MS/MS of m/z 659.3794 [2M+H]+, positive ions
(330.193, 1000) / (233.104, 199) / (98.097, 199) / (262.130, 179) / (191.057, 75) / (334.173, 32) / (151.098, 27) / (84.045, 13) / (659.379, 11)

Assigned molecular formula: C17H23N5O2
Annotated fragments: 330.193 C17H24N5O2+, 233.104 C11H13N4O2+, 98.097 C6H12N+
Assigned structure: CC(C)n1cc(C#N)c(NC(=O)C2CC(=O)N(C3CCCC3)C2)n1
Instrument: Bruker timsTOF Pro 2
Which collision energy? 20/40/60 eV combined
CCS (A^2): 262.7
